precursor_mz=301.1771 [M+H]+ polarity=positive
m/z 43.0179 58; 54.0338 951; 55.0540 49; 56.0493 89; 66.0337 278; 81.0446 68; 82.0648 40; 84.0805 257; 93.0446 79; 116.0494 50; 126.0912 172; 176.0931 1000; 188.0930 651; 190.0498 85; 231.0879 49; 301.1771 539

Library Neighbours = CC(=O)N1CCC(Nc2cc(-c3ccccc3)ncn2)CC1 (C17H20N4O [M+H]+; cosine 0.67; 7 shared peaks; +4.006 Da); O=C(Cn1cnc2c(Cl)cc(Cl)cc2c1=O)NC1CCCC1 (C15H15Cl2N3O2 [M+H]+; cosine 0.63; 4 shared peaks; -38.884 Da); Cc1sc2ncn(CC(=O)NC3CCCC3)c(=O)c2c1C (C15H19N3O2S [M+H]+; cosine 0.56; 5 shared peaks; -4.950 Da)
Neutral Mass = 300.1699
Formula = C15H20N6O
Fragments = 66.0337 C4H4N+; 56.0493 C3H6N+; 54.0338 C3H4N+
Smiles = C1(Nc2ccc3nnc(C4CC4)n3n2)CCN(C(C)=O)CC1
Instrument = Orbitrap ID-X, MSn scans merged into one pseudo-MS2
Collision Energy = NCE 20/40/45/60 merged
